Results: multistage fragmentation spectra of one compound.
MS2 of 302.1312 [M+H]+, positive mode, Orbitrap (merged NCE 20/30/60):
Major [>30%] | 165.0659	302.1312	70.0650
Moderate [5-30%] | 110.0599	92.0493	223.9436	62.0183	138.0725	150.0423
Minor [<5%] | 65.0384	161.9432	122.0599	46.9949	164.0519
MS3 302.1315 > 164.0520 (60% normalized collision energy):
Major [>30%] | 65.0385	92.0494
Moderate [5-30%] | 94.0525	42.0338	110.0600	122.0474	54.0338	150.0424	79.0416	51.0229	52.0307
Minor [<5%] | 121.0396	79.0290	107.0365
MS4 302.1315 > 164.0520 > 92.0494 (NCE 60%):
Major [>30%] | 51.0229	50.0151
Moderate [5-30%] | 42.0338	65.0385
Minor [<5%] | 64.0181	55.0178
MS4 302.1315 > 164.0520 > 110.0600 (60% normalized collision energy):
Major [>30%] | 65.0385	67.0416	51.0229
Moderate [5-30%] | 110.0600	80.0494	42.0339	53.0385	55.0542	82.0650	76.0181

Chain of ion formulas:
C13H18F2N3O3+ -(C7H10N2O)-> C6H8F2NO2+ -(F2H2O2)-> C6H6N+
C13H18F2N3O3+ -(C7H10N2O)-> C6H8F2NO2+ -(F2O)-> C6H8NO+
Question: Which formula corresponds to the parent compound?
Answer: C13H17F2N3O3
Question: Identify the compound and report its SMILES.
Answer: COc1ccc(C)nc1NC(=O)N1CCC(OC(F)F)C1
